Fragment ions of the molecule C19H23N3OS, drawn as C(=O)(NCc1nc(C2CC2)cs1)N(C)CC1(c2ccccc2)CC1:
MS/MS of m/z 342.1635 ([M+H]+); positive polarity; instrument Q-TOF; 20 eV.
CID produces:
DOMINANT (30-100%): 162.128 [C11H16N+]	181.044 [C8H9N2OS+]. INTERMEDIATE (5-30%): 131.086 [C10H11+]	138.038 [C7H8NS+]	188.107 [C12H14NO+]	342.164 [C19H24N3OS+].
